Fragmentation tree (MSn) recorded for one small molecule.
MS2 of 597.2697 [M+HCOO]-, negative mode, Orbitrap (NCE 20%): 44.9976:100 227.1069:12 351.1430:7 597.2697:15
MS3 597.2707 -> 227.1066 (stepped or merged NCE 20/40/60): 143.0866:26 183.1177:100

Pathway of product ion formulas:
C33H41O10- -(C18H26O8)-> C15H15O2-
{"formula": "C32H40O8", "np_class": "Terpenoids > Sesquiterpenoids > Cycloeudesmane sesquiterpenoids", "name": "Handelin", "smiles": "C=C1C(=O)OC2C1CCC(C)(O)C13C=CC(C)(C21)C1(C3)C(=O)OC2C3C(C)=CCC3C(C)(O)CC(OC(C)=O)C21", "main_family": "Asteraceae"}
